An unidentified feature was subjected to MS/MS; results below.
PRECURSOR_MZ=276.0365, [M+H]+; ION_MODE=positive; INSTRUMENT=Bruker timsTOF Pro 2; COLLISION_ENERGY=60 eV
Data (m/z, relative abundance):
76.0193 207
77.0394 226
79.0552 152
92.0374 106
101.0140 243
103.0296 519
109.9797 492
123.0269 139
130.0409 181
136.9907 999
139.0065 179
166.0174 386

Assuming [M+H]+, subtracting the adduct gives 276.0365 - 1.0073 = 275.0292 Da for the neutral.
My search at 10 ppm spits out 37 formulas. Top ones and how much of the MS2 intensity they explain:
C11H9N5S2 -2.6 ppm, 100%
C13H10ClN3S +3.0 ppm, 100%
C12H15Cl2NS -3.6 ppm, 100%
C8H10N3O6P -5.4 ppm, 100%
Tie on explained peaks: C13H10ClN3S vs C11H9N5S2. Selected C13H10ClN3S at +3.0 ppm, RDBE 10.
Major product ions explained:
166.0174 C7H5ClN3+, loss of C6H6S
139.0065 C6H4ClN2+, loss of C7H7NS
136.9907 C6H2ClN2+, loss of C7H9NS
123.0269 C7H7S+, loss of C6H4ClN3
109.9797 C5HClN+, loss of C8H10N2S
103.0296 C6H3N2+, loss of C7H8ClNS
101.0140 C6HN2+, loss of C7H10ClNS
92.0374 C5H4N2+, loss of C8H7ClNS
76.0193 C5H2N+, loss of C8H9ClN2S
Fragmentation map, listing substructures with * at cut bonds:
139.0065 *c1ncc(C#N)cc1Cl
136.9907 *c1ncc(C#N)cc1Cl
123.0269 *CCc1sccc1C*
109.9797 *c1cnc(*)c(Cl)c1
Verdict: c1(Cl)cc(C#N)cnc1N1CCc2sccc2C1 (formula C13H10ClN3S).
